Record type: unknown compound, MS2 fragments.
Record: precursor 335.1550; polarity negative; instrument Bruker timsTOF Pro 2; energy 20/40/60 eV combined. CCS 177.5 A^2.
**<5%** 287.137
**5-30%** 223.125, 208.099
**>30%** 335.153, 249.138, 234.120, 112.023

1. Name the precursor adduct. [M-H]-
2. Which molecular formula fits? C16H24N4O2S
3. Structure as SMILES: CCc1cnc(C(C)NC(=O)NCC2CC(=O)N(C3CC3)C2)s1
